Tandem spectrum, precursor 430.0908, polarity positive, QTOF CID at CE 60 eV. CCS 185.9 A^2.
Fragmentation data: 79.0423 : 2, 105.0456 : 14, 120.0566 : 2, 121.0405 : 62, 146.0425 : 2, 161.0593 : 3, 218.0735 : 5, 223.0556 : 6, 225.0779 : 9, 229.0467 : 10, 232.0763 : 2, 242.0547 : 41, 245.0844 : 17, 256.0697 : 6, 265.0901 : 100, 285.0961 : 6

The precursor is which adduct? [M+H]+. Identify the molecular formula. C15H14F3N7O3S. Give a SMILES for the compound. S(=O)(=O)(c1cnnn1C)N1CCC(c2nc(-c3ccncc3)no2)(C(F)(F)F)C1.
